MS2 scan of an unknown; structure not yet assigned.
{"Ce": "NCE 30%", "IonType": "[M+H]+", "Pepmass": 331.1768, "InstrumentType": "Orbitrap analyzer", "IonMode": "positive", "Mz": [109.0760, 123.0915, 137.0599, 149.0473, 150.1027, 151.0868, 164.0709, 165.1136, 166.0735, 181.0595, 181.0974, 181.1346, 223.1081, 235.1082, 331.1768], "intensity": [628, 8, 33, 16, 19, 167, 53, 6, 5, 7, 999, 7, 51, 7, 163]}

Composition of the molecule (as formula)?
C17H22N4O3
Candidate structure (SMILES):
COc1cccc(C=NNC(=O)CCc2c(C)n[nH]c2C)c1OC
